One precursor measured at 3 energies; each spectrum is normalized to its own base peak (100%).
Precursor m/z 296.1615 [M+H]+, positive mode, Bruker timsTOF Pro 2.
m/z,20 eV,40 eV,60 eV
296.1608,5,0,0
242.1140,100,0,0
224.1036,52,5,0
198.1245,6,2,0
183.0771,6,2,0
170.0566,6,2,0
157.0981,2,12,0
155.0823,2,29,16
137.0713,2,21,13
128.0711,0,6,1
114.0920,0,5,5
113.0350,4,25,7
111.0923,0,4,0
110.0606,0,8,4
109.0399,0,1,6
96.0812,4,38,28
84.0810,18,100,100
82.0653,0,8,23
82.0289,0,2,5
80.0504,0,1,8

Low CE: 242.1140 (C10H16N3O4+) most intense. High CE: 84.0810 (C5H10N+) most intense.
1. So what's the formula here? C14H21N3O4
2. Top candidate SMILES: Cc1nn(CC(=O)N2CCCC(OCC3CC3)C2)c(=O)o1
